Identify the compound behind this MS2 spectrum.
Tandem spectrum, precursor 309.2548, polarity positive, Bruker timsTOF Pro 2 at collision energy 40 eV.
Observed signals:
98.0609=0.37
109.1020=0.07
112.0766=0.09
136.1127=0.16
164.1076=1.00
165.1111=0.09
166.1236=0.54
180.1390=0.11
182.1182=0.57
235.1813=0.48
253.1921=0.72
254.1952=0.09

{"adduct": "[M+H]+", "neutral_mass": "308.2464", "precursor_ion": "C18H33N2O2+", "formula": "C18H32N2O2", "rdbe": "4", "groups": "amide; secondary amine; pyrrolidine", "smiles": "CC1(C)CC(NC2CCC(C(=O)N3CCCC3)C2)C(C)(C)O1"}
